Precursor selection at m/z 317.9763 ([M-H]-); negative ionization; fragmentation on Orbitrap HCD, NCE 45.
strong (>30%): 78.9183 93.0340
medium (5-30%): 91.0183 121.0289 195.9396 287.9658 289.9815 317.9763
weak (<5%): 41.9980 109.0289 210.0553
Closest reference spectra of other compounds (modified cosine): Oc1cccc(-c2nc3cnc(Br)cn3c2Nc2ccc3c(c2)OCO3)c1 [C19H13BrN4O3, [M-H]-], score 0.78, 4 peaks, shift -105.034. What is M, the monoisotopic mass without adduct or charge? 318.9844. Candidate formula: C14H10BrNO3. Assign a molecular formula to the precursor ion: C14H9BrNO3-. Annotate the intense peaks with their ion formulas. 289.9815 C13H9BrNO2-; 121.0289 C7H5O2-; 93.0340 C6H5O-; 91.0183 C6H3O-; 78.9183 Br-. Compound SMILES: O=C(Nc1cccc(Br)c1)c1ccc2c(c1)OCO2.
